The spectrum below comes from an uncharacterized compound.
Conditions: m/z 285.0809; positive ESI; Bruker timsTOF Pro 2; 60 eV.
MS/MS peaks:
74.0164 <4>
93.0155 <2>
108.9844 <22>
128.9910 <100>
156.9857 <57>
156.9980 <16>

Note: [M+H]+ assumed; M = 285.0809 - 1.0073 = 284.0736 Da.
Elemental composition C13H14ClFN2O2 (+3.0 ppm, RDBE 7), picked from 39 formulas within 10 ppm.
Annotated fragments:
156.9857 C7H3ClFO+, loss of C6H12N2O
128.9910 C6H3ClF+, loss of C7H12N2O2
108.9844 C6H2Cl+, loss of C7H13FN2O2
Substructures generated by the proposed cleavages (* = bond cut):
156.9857 *C(=O)c1ccc(Cl)cc1F
128.9910 *c1ccc(Cl)cc1F
108.9844 *c1ccc(Cl)cc1*
All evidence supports C13H14ClFN2O2 with the connectivity NC(=O)C1CCN(C(=O)c2ccc(Cl)cc2F)CC1.
